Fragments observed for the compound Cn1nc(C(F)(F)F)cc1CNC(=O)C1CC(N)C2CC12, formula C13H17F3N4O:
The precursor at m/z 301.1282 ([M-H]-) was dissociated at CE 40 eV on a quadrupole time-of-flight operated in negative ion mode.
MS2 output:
79.0308 : 100
149.0329 : 68 (C5H4F3N2-)
64.0077 : 17
68.9965 : 12 (CF3-)
68.9998 : 8
301.1247 : 7
